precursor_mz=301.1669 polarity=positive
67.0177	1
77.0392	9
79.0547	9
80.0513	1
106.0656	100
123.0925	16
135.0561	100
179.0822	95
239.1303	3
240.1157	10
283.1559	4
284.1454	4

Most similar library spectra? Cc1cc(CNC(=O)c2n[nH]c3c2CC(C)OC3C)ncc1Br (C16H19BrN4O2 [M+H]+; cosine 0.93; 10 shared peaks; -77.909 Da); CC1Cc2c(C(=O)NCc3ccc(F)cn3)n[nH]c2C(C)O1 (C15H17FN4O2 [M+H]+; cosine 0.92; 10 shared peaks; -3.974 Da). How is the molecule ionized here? [M+H]+. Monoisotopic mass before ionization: 300.1586. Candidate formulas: C16H20N4O2 (+3.3 ppm), C12H25FO7 (+4.0 ppm), C8H24N6O4S (+5.5 ppm), C15H24O6 (+7.8 ppm), C11H18F2N8 (-8.7 ppm); 24 CHNOPSFCl formulas within 10 ppm. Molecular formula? C16H20N4O2. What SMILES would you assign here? c1(C)ccc(CNC(=O)c2n[nH]c3c2CC(C)OC3C)nc1. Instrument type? Bruker timsTOF Pro 2. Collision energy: 40 eV. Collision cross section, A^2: 176.3.
